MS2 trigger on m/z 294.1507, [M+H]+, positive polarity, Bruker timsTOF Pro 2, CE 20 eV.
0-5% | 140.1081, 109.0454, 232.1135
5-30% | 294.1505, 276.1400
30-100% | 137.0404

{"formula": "C16H20FNO3", "smiles": "Cc1cc(F)cc(C(=O)N2CCCC(CCC(=O)O)C2)c1"}
